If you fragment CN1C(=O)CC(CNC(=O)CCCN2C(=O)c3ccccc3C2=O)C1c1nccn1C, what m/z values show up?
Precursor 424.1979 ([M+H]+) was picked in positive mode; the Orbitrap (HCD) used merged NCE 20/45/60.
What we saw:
<mz>82.0648 83.0600 95.0601 110.0597 121.0757 133.0757 135.0914 149.0707 160.0391 161.0707 178.0973 180.1130 188.0704 192.1129 216.0653 424.1981</mz>
<y>14.4 38.9 3.9 100.0 13.4 8.9 3.4 26.9 11.4 5.7 22.0 12.0 6.7 12.6 4.9 52.7</y>
